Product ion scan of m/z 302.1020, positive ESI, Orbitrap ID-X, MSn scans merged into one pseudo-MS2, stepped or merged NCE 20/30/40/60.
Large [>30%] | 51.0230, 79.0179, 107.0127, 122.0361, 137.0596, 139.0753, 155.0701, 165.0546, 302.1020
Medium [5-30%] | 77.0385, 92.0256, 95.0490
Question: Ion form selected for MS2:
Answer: [M+H]+
Question: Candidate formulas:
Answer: C16H15NO5 (-1.0 ppm), C11H15F4NO4 (+3.3 ppm), C9H12FN7O4 (+4.1 ppm), C10H21Cl2N3O3 (-4.2 ppm); 22 CHNOPSFCl formulas within 5 ppm
Question: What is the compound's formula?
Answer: C16H15NO5
Question: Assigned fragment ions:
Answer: 165.0546 C9H9O3+, 122.0361 C7H6O2+, 79.0179 C5H3O+
Question: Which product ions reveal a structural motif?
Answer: 77.0385 = phenyl
Question: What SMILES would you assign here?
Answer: COc1cc(OC)cc(C(=O)Nc2ccc3c(c2)OCO3)c1
Question: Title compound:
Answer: N-(1,3-benzodioxol-5-yl)-3,5-dimethoxybenzamide
